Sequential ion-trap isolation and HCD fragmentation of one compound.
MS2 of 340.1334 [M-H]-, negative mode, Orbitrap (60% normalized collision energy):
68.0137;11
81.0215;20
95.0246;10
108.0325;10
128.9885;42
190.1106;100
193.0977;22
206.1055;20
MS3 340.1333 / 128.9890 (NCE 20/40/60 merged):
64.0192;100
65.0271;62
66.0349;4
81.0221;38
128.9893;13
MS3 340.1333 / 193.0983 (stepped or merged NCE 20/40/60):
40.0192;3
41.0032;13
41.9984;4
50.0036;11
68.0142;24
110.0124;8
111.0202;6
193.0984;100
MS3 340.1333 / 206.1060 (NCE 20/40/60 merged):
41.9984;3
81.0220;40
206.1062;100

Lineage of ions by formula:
C15H22N3O4S-, minus C11H19N2O2 gives C4H3NO2S-
Top-ranked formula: C15H23N3O4S
Identify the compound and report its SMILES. O=C(NC1CCCCC1)c1cc(S(=O)(=O)N2CCOCC2)c[nH]1
